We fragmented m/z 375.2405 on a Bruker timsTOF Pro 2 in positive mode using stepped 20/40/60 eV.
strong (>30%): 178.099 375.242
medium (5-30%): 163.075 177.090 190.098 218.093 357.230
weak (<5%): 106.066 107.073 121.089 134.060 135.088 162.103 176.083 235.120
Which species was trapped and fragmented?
[M+H]+
Formula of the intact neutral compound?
C20H30N4O3
SMILES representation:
C(NC(=O)COc1nn(C)c2nc(C)cc(C)c12)C(C)(O)C1CCCCC1
Molecule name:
N-(2-cyclohexyl-2-hydroxypropyl)-2-({1,4,6-trimethyl-1H-pyrazolo[3,4-b]pyridin-3-yl}oxy)acetamide
